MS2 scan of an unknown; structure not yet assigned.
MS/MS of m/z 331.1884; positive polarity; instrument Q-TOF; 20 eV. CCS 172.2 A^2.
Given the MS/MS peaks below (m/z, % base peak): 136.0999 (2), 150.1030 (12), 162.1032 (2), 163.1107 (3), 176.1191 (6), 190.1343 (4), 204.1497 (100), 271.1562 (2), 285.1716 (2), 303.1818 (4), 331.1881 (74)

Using [M+H]+, the arithmetic 331.1884 - 1.0073 gives 330.1811 Da for M.
10 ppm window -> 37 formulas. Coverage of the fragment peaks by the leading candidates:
C13H23FN6O3 -1.3 ppm, 97%
C16H22N6O2 +2.1 ppm, 100%
C11H20F2N10 -8.9 ppm, 94%
Rather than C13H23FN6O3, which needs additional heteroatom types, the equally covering C16H22N6O2 is selected (+2.1 ppm, RDBE 9).
Subformula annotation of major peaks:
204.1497 C12H18N3+, loss of C4H5N3O2
190.1343 C11H16N3+, loss of C5H7N3O2
176.1191 C10H14N3+, loss of C6H9N3O2
150.1030 C8H12N3+, loss of C8H11N3O2
Formula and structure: C16H22N6O2; COC(=O)c1cn(C2CCCN(c3nc(C)nc(C)c3C)C2)nn1
